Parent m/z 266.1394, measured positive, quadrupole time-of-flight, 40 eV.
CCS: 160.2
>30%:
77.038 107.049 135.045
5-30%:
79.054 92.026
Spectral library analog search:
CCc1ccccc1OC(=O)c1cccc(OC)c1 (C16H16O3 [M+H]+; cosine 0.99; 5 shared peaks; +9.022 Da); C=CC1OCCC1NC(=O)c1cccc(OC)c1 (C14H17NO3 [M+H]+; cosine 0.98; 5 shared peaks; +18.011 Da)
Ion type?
[M+H]+
State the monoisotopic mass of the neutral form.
265.1314
MolecularFormula:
C14H19NO4
Give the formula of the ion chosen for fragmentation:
C14H20NO4+
Single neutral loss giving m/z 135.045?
C6H13NO2
Please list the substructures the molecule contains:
ester; amide; methoxy; benzene ring
Elucidated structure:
CCOC(=O)C(C)N(C)C(=O)c1cccc(OC)c1
